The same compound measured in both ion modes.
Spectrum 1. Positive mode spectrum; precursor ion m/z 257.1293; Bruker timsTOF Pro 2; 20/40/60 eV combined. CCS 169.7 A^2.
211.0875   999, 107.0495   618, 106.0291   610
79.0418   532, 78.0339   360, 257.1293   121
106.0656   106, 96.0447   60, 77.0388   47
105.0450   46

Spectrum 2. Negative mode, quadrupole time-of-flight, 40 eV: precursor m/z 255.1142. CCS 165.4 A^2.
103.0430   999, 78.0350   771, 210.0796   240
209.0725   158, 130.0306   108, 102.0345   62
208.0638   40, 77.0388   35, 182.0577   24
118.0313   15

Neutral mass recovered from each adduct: 256.1220 from 257.1293 as [M+H]+; 256.1215 from 255.1142 as [M-H]-.
formula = C15H16N2O2
fragments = from the [M-H]- precursor, 210.0796 C13H10N2O-, 209.0725 C13H9N2O-, 130.0306 C8H4NO-, 103.0430 C7H5N-, 78.0350 C5H4N-
smiles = CCOCc1ccc(NC(=O)c2ccncc2)cc1
